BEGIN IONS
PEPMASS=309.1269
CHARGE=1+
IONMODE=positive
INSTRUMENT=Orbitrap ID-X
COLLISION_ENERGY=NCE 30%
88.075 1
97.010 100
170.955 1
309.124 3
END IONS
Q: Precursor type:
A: [M+H]+
Q: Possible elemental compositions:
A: C15H20N2O3S (+0.5 ppm), C23H16O (-1.6 ppm), C18H16F4 (+2.6 ppm), C10H21ClN6OS (+3.3 ppm); 20 CHNOPSFCl formulas within 5 ppm
Q: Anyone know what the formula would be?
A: C15H20N2O3S
Q: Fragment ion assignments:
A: 97.010 C5H5S+
Q: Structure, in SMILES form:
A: COCCN(Cc1ccsc1)C(=O)Cc1c(C)noc1C
